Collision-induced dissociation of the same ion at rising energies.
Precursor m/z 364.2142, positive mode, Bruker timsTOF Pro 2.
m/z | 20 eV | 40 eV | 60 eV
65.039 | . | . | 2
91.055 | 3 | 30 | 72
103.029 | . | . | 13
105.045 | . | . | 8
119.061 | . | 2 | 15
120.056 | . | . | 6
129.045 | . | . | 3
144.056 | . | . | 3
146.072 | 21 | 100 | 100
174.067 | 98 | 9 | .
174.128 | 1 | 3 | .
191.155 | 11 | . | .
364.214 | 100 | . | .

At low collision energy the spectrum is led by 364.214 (C21H26N5O+); at high energy, 146.072 (C8H8N3+) takes over.
{"adduct": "[M+H]+", "fragments": "191.155 C12H19N2+, 174.067 C9H8N3O+, 146.072 C8H8N3+, 119.061 C7H7N2+, 103.029 C6H3N2+, 91.055 C7H7+", "formula": "C21H25N5O", "smiles": "CN(CC(=O)NC1CCN(Cc2ccccc2)CC1)c1ccc(C#N)cn1"}
